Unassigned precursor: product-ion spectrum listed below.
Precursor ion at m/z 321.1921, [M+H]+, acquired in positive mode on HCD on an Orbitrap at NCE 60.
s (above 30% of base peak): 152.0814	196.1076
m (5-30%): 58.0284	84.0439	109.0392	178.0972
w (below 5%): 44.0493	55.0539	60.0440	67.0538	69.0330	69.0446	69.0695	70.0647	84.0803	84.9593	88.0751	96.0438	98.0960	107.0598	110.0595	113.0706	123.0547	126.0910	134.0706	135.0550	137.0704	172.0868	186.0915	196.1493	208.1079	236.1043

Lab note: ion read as [M+H]+, so M = 321.1921 - 1.0073 = 320.1848 Da.
Searched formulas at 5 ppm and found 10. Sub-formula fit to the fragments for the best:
C16H24N4O3 -0.1 ppm, 99%
C9H24N10OS -2.2 ppm, 90%
C11H25ClN8O +2.6 ppm, 66%
C10H25N8O2P +3.2 ppm, 89%
C9H21FN10O2 +4.8 ppm, 91%
Most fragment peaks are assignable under C16H24N4O3, so it is kept (-0.1 ppm, RDBE 7).
Fragment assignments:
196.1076 C9H14N3O2+, loss of C7H11NO
178.0972 C9H12N3O+, loss of C7H13NO2
152.0814 C7H10N3O+, loss of C9H15NO2
84.0439 C4H6NO+, loss of C12H19N3O2
58.0284 C2H4NO+, loss of C14H21N3O2
For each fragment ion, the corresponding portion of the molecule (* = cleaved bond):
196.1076 *n1c(N2CCOCC2)nc(C)cc1=O
84.0439 *N1CCOCC1
58.0284 *CC(=O)N*
Hence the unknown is Cc1cc(=O)n(CC(=O)NC2CCCC2)c(N2CCOCC2)n1, corresponding to C16H24N4O3.
